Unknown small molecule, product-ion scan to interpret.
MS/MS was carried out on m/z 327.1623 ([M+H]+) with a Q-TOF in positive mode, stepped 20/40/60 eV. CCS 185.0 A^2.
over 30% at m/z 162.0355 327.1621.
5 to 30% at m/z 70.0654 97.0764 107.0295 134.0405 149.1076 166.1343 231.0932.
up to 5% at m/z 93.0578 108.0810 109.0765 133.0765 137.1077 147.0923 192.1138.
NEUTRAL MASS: 326.1543
PRECURSOR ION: C18H20FN4O+
FORMULA: C18H19FN4O
RDBE: 11
GROUPS: amide, benzene ring, indole, pyrrolidine, pyrazole, aryl fluoride
SMILES: Cc1nn(C)cc1C1CCCN1C(=O)c1cc2cc(F)ccc2[nH]1
NAME: 2-[2-(1,3-dimethyl-1H-pyrazol-4-yl)pyrrolidine-1-carbonyl]-5-fluoro-1H-indole
